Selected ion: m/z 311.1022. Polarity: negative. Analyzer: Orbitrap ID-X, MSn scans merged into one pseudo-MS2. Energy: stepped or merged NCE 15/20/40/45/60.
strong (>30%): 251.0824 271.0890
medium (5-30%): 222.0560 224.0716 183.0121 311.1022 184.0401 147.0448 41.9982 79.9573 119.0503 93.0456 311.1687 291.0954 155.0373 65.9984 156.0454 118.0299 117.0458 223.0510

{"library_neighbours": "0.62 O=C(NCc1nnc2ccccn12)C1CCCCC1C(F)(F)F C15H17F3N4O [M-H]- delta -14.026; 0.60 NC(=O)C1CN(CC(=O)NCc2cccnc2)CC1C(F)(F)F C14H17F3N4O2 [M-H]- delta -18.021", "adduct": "[M-H]-", "candidate_formulas": "C12H25ClN2OS2 (-0.7 ppm), C10H21N2O7P (+2.7 ppm), C15H15F3N2O2 (+2.9 ppm); 30 CHNOPSFCl formulas within 5 ppm", "formula": "C15H15F3N2O2", "precursor_ion": "C15H14F3N2O2-", "smiles": "N#CCCCNC(=O)C1Cc2ccccc2OC1C(F)(F)F"}
